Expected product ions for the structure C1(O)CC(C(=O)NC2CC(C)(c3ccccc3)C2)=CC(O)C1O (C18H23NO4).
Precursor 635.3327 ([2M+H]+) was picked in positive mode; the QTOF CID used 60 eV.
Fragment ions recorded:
s (30-100%) | 145.102 [C11H13+]
m (5-30%) | 300.159 [C18H22NO3+]	117.070 [C9H9+]	143.085 [C11H11+]	139.037	119.086 [C9H11+]	138.055 [C7H8NO2+]	110.061 [C6H8NO+]	156.066 [C7H10NO3+]
w (0-5%) | 318.175
